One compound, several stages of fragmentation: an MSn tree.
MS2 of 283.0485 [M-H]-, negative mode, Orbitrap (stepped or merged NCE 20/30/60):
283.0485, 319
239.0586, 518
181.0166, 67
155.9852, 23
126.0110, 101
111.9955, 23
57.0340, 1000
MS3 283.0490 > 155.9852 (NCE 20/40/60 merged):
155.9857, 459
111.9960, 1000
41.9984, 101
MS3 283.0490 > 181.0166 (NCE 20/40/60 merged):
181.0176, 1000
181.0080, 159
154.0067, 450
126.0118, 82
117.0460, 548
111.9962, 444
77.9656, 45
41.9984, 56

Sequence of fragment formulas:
C12H12ClN2O4- -(C4H6O3)-> C8H6ClN2O-
Empirical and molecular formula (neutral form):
C12H13ClN2O4
Connectivity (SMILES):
O=C(O)CC1COCCN1C(=O)c1ccc(Cl)cn1
